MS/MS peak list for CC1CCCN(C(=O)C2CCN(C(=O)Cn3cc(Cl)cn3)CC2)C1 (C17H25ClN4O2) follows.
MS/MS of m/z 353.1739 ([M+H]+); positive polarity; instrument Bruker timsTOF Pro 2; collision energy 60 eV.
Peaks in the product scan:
# Peak m/z, Relative intensity
115.0063, 999
100.1126, 243
96.0813, 120
82.0655, 102
87.9953, 86
84.0812, 82
112.0763, 49
194.1543, 46
